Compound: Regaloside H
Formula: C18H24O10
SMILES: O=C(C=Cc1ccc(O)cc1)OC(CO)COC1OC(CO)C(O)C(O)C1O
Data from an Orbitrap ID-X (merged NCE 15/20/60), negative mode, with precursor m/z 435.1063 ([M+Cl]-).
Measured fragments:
│ m/z │ relative abundance │
│ 59.0132 │ 161 │
│ 71.0132 │ 75 │
│ 85.0288 │ 27 │
│ 89.0238 │ 41 │
│ 101.0237 │ 67 │
│ 113.0237 │ 32 │
│ 117.0339 │ 82 │
│ 119.0495 │ 332 │
│ 145.0287 │ 1000 │
│ 163.0393 │ 233 │
│ 399.1296 │ 984 │
